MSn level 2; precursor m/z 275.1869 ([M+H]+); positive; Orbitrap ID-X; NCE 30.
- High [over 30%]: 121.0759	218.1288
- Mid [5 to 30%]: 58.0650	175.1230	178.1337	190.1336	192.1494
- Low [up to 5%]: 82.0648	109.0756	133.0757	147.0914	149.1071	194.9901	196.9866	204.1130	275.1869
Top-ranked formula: C15H22N4O
Substructure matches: urea, pyridine, piperidine
SMILES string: C1CN(c2cccc(C)n2)CCC1NC(=O)NC1CC1
